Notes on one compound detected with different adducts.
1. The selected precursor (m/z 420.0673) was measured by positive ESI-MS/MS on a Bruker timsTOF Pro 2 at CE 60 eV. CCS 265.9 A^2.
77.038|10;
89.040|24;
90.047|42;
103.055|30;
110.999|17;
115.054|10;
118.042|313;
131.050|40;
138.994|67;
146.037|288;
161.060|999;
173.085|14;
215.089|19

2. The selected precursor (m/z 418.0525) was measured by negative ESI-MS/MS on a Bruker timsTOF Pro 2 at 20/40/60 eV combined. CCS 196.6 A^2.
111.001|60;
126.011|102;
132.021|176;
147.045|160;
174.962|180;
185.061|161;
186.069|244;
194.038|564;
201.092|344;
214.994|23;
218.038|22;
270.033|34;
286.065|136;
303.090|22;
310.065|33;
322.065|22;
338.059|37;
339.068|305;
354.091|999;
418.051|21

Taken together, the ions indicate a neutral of 419.0600 from 420.0673 as [M+H]+; 419.0598 from 418.0525 as [M-H]-.
Suggest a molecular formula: C20H18ClNO5S. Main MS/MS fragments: from the [M-H]- precursor, 339.068 C19H15O4S-; 174.962 C6H4ClO2S-; 147.045 C9H7O2-; 111.001 C6H4Cl-. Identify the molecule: 1-(4-chlorobenzenesulfonyl)-N-[(7-methoxy-1-benzofuran-2-yl)methyl]cyclopropane-1-carboxamide. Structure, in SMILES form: COc1cccc2cc(CNC(=O)C3(S(=O)(=O)c4ccc(Cl)cc4)CC3)oc12.
